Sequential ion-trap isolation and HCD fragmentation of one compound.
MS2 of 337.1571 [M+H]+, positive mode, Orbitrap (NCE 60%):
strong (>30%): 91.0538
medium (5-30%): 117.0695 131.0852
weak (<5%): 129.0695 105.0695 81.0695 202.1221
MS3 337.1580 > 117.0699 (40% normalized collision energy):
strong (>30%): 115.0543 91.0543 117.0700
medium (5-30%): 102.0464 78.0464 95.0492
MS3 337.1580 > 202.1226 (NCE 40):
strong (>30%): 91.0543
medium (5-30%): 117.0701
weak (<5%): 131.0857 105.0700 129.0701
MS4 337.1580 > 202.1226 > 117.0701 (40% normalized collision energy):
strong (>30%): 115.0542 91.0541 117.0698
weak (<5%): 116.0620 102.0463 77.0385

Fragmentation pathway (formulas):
C17H25N2O3S+ -(C8H16N2O3S)-> C9H9+
C17H25N2O3S+ -(C4H9NO2S)-> C13H16NO+ -(C4H7NO)-> C9H9+
Identify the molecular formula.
C17H24N2O3S
Annotation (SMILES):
O=C(NC1CCS(=O)(=O)C1)N1CCC(Cc2ccccc2)CC1
